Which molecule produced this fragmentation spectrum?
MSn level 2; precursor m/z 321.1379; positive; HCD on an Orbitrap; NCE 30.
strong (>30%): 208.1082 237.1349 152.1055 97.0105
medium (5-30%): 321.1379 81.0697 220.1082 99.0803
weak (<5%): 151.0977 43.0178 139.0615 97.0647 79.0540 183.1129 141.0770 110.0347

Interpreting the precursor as [M+H]+ gives M = 321.1379 - 1.0073, i.e. 320.1306 Da.
Mass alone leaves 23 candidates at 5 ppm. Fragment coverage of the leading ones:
C15H20N4O2S -0.2 ppm, 100%
C12H18F2N4O4 +3.2 ppm, 85%
C12H21FN4O3S -3.8 ppm, 97%
best_formula=C15H20N4O2S ppm_error=-0.2 rdbe=8
Top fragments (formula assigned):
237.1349 C11H17N4O2+, loss of C4H4S
220.1082 C11H14N3O2+, loss of C4H7NS
208.1082 C10H14N3O2+, loss of C5H7NS
152.1055 C7H12N4+, loss of C8H9O2S
99.0803 C6H11O+, loss of C9H10N4OS
97.0105 C5H5S+, loss of C10H16N4O2
81.0697 C6H9+, loss of C9H12N4O2S
Substructures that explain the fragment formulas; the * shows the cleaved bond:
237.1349 *CNC(=O)Nc1cnn(CC2CCCCO2)c1
208.1082 *C(=O)Nc1cnn(CC2CCCCO2)c1
99.0803 *CC1CCCCO1
97.0105 *Cc1cccs1
In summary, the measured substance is O=C(NCc1cccs1)Nc1cnn(CC2CCCCO2)c1, of composition C15H20N4O2S.
